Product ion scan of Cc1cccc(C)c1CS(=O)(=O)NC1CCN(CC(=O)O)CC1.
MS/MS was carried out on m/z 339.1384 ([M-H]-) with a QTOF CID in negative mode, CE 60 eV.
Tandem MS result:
63.9629 666 O2S-
64.9705 106 HO2S-
77.9789 45 CH2O2S-
78.9739 208 HNO2S-
79.9814 376 H2NO2S-
90.9854 39 C2H3O2S-
109.0787 35 C6H9N2-
111.0926 999 C6H11N2-
117.0222 23
155.0798 26
157.0975 652 C7H13N2O2-
Ion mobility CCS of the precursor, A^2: 180.1
